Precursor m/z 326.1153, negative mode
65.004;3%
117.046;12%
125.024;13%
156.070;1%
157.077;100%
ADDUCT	[M-H]-
NEUTRAL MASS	327.1219
CANDIDATE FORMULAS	C17H17N3O4 (+2.0 ppm), C7H18ClF4N7O (+8.6 ppm), C11H22ClN3O6 (+8.8 ppm); 50 CHNOPSFCl formulas within 10 ppm
FORMULA	C17H17N3O4
PRECURSOR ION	C17H16N3O4-
SMILES	CCC(NC(=O)c1cc(C(=O)OC)co1)c1nc2ccccc2[nH]1
INSTRUMENT	Bruker timsTOF Pro 2
COLLISION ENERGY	40 eV
CCS	185.2
